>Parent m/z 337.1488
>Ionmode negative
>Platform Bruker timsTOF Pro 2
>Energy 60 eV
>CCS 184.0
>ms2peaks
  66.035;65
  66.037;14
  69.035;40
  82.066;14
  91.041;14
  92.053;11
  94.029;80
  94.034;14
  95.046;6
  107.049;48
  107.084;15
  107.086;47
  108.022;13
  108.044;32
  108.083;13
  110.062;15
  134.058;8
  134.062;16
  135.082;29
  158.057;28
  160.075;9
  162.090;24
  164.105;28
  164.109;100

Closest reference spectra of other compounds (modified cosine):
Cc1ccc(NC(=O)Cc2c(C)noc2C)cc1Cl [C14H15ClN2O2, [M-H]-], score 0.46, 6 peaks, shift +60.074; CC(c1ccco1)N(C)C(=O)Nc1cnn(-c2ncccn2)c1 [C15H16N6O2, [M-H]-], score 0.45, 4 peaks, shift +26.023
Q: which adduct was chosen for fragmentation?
[M-H]-
Top-ranked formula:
C16H20F2N4O2
Which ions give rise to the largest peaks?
107.086 C8H11-, 107.049 C7H7O-, 94.029 C5H4NO-, 69.035 C4H5O-, 66.035 C4H4N-
Molecular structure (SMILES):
O=C(Nc1cnn(CC(F)F)c1)N1CCCCCC1c1ccco1
